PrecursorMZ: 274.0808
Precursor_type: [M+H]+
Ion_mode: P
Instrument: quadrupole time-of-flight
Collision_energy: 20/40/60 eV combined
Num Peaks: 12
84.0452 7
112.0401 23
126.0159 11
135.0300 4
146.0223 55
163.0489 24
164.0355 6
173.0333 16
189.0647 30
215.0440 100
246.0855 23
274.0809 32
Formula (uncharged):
C11H10F3N3O2
Assign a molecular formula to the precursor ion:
C11H11F3N3O2+
Count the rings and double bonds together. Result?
7
Structure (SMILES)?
CN1C(=O)CC(Nc2ccc(C(F)(F)F)cn2)C1=O
